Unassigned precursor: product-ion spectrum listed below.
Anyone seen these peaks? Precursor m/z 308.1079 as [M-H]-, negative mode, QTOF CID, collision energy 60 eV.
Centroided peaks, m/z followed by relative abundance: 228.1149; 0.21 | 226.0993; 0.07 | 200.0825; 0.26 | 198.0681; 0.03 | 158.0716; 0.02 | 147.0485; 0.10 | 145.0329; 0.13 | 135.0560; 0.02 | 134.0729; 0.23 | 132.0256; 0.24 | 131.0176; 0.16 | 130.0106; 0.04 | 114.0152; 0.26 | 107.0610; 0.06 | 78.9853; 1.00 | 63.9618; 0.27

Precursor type [M-H]-; M(neutral) = 308.1079 + 1.0073 = 309.1152 Da.
Of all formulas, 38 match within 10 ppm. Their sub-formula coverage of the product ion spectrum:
C14H19N3O3S +1.5 ppm, 100%
C12H24NO4PS -3.8 ppm, 97%
C13H24ClNO3S -4.4 ppm, 97%
C8H20N7O2PS +4.8 ppm, 100%
Equal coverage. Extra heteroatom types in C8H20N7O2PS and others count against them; C14H19N3O3S stands (+1.5 ppm, RDBE 7).
The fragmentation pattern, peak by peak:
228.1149 C13H14N3O-, loss of CH4O2S
200.0825 C11H10N3O-, loss of C3H8O2S
145.0329 C6H9O2S-, loss of C8H9N3O
134.0729 C7H8N3-, loss of C7H10O3S
131.0176 C5H7O2S-, loss of C9H11N3O
78.9853 CH3O2S-, loss of C13H15N3O
63.9618 O2S-, loss of C14H18N3O
Cleavage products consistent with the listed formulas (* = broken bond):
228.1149 *C1(C(=O)Nc2cnc(C3CC3)nc2)CCCC1
145.0329 *C1(S(C)(=O)=O)CCCC1
134.0729 *Nc1cnc(C2CC2)nc1
131.0176 *C1(S(*)(=O)=O)CCCC1
Thus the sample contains N-(2-cyclopropylpyrimidin-5-yl)-1-methanesulfonylcyclopentane-1-carboxamide (C14H19N3O3S), drawn as CS(=O)(=O)C1(C(=O)Nc2cnc(C3CC3)nc2)CCCC1.
